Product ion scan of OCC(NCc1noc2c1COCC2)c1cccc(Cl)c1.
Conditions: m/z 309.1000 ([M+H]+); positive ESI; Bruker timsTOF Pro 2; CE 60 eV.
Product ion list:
# INTENSE
137.015 [C8H6Cl+] / 102.047 [C8H6+] / 101.039 [C8H5+] / 91.055 [C7H7+]
# MODERATE
129.045 [C8H5N2+] / 125.015 [C7H6Cl+] / 120.057 / 78.035 [C5H4N+] / 77.039 [C6H5+] / 75.023 [C6H3+]
# FAINT
138.055 [C7H8NO2+] / 113.016 [C6H6Cl+] / 111.000 [C6H4Cl+] / 96.045 [C5H6NO+] / 74.016 [C6H2+] / 66.034 [C4H4N+]
